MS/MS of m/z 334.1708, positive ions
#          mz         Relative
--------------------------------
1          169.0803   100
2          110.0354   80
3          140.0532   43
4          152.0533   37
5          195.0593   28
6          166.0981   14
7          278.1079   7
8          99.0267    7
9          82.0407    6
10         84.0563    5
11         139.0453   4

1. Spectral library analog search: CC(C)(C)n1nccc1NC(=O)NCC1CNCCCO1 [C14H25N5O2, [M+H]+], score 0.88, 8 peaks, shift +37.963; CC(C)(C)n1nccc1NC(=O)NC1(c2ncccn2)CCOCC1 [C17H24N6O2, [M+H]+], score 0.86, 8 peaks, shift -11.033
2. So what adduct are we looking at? [M+H]+
3. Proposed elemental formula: C16H23N5OS
4. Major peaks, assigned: 195.0593 C9H11N2OS+; 169.0803 C8H13N2S+; 152.0533 C8H10NS+; 140.0532 C7H10NS+; 110.0354 C4H4N3O+
5. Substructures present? urea; pyrazole; thiazole
6. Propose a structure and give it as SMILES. CC(C)(C)n1nccc1NC(=O)NCCc1nc2c(s1)CCC2
7. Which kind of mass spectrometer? Bruker timsTOF Pro 2
8. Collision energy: stepped 20/40/60 eV
